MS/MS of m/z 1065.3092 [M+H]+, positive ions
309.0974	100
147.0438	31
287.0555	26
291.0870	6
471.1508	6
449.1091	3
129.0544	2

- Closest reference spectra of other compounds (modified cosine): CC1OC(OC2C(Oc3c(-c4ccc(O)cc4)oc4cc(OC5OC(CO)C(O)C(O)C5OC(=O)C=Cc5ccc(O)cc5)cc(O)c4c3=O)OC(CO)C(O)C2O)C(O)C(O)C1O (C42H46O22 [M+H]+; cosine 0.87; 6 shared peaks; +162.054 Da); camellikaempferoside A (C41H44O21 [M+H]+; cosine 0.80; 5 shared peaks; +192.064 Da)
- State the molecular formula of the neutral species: C48H56O27
- Assign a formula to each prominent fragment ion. 471.1508 C21H27O12+; 449.1091 C21H21O11+; 147.0438 C9H7O2+
- Notable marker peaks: 147.0438 = coumaroyl acylium
- Identify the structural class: Phenylpropanoids and polyketides > Flavonoids > Flavonoid glycosides
- Which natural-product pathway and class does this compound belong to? Shikimates and Phenylpropanoids; Flavonoids; Flavonols
- Propose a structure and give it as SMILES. CC1OC(OC2C(Oc3c(-c4ccc(O)cc4)oc4cc(OC5OC(CO)C(O)C(OC6OC(CO)C(O)C(O)C6O)C5OC(=O)C=Cc5ccc(O)cc5)cc(O)c4c3=O)OC(CO)C(O)C2O)C(O)C(O)C1O
- Which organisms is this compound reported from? Allium ursinum
- Instrument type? Orbitrap ID-X
- Which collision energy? NCE 15%
